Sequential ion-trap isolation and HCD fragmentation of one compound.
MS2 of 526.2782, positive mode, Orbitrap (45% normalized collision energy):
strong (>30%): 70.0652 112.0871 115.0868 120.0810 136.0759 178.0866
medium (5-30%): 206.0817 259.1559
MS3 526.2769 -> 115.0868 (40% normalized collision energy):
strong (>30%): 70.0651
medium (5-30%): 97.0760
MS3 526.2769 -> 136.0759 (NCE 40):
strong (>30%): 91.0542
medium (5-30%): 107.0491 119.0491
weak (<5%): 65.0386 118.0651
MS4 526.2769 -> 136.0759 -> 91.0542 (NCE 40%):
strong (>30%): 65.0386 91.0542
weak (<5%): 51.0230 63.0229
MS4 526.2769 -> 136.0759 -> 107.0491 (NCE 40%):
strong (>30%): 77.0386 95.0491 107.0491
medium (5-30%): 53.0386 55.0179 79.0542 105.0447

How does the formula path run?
C26H36N7O5+ -(C18H26N6O4)-> C8H10NO+ -(CH3NO)-> C7H7+
C26H36N7O5+ -(C18H26N6O4)-> C8H10NO+ -(CH3N)-> C7H7O+
adduct: [M+H]+
formula: C26H35N7O5
smiles: C(c1ccccc1)C(NC(=O)C(CCCN=C(N)N)NC(=O)C(Cc1ccc(O)cc1)NC(C)=O)C(N)=O
name: DTP3
